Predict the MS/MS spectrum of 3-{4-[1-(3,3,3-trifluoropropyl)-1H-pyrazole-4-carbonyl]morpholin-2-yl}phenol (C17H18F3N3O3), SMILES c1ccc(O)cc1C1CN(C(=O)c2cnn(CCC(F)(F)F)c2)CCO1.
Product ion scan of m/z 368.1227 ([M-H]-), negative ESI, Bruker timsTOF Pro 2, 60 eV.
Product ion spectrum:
strong (>30%): 178.087 [C10H12NO2-] 148.077 [C9H10NO-] 106.042 135.046
medium (5-30%): 121.028 121.033 94.018 132.045 [C8H6NO-] 160.075 107.024 [C5H3N2O-] 95.027 272.108
CCS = 189.2
